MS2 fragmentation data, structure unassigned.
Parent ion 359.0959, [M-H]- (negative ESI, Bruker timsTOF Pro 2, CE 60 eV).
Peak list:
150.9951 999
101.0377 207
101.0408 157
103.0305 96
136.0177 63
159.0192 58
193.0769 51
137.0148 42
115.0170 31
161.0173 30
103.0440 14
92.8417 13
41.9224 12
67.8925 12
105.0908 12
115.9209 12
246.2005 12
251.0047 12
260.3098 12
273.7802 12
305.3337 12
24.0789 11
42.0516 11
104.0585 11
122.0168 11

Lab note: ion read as [M-H]-, so M = 359.0959 + 1.0073 = 360.1032 Da.
Formula: C19H18ClFN2O2, -2.5 ppm, RDBE 11 (one of 116 candidates at 10 ppm).
Reading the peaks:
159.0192 C8H3N2O2-, loss of C11H14ClF
150.9951 C8H4ClO-, loss of C11H13FN2O
115.0170 C8H3O-, loss of C11H14ClFN2O
103.0305 C6H3N2-, loss of C13H14ClFO2
101.0377 C8H5-, loss of C11H12ClFN2O2
Candidate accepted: CC1CC(C(=O)Nc2ccc(F)c(C(N)=O)c2)(c2cccc(Cl)c2)C1, C19H18ClFN2O2.
